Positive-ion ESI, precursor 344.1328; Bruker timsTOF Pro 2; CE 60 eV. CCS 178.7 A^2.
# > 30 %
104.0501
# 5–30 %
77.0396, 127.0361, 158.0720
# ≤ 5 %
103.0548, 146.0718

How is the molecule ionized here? [M+H]+. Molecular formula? C17H15F2N5O. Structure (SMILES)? O=C(NCc1nc(-c2ccccc2)n[nH]1)NCc1cc(F)ccc1F. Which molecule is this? 1-[(2,5-difluorophenyl)methyl]-3-[(3-phenyl-1H-1,2,4-triazol-5-yl)methyl]urea.
